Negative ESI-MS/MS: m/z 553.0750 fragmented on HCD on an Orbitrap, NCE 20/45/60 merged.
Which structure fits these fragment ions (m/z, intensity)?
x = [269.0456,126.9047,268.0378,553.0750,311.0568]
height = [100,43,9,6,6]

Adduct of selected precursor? [M+Cl]-
What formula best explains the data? C24H22O13
Biosynthetic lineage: Shikimates and Phenylpropanoids; Flavonoids; Flavones
Which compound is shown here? 6''-Malonylcosmosiin
Which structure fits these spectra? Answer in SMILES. O=C(O)CC(=O)OCC1OC(Oc2cc(O)c3c(=O)cc(-c4ccc(O)cc4)oc3c2)C(O)C(O)C1O
